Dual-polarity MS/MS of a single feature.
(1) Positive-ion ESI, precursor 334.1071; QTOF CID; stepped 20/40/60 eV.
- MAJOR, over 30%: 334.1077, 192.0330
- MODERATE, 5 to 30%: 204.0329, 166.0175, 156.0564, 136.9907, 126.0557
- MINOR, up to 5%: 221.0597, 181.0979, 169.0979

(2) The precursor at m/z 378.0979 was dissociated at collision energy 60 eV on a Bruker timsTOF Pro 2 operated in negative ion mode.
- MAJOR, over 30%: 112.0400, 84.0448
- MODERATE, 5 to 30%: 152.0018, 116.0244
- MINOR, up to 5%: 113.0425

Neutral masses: 333.0998 from 334.1071 as [M+H]+; 333.0997 from 378.0979 as [M+HCOO]-.
1. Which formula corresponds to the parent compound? C15H16ClN5O2
2. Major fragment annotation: from the [M+H]+ precursor, 192.0330 C9H7ClN3+; 166.0175 C7H5ClN3+; 156.0564 C9H6N3+; 136.9907 C6H2ClN2+; 126.0557 C6H8NO2+
3. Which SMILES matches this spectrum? CNC(=O)C1CC(=O)N(C2CN(c3ncc(C#N)cc3Cl)C2)C1
